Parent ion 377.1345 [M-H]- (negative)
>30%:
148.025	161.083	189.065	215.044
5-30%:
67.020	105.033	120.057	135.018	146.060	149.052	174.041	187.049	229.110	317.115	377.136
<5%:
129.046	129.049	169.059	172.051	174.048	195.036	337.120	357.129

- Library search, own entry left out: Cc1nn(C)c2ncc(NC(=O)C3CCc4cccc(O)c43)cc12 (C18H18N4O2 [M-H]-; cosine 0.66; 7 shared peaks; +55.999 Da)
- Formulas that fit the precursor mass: C19H20F6O (-0.2 ppm), C17H17F3N6O (+0.5 ppm), C10H24ClFN6O6 (-3.2 ppm), C13H19N10O2P (-3.3 ppm), C14H23F5N2O2S (+4.6 ppm); 123 CHNOPSFCl formulas within 10 ppm
- Based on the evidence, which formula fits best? C17H17F3N6O
- Looking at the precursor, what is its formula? C17H16F3N6O-
- Which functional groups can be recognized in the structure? amide; pyridine; imidazole; pyrazole; trifluoromethyl
- Any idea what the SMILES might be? Cc1nn(C)c2ncc(NC(=O)C3CCn4c(cnc4C(F)(F)F)C3)cc12
- Instrument: Bruker timsTOF Pro 2
- Which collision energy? 40 eV
- Collision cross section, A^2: 191.7
